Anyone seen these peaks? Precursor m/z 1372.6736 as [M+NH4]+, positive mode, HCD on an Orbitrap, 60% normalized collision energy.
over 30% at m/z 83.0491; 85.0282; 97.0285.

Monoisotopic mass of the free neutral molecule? 1354.6405
Molecular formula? C63H102O31
What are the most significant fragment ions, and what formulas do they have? 97.0285 C5H5O2+; 85.0282 C4H5O2+; 83.0491 C5H7O+
Compound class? Terpene glycosides
Canonical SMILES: CC1OC(OC2C(O)COC(OC3C(C)OC(OC4C(OC(=O)C56CCC(C)(C)CC5C5=CCC7C8(C)CC(O)C(OC9OC(CO)C(O)C(O)C9O)C(C)(CO)C8C(O)CC7(C)C5(C)CC6)OCC(O)C4O)C(O)C3OC3OCC(O)(CO)C3O)C2O)C(O)C(O)C1O
What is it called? Mi-saponin B
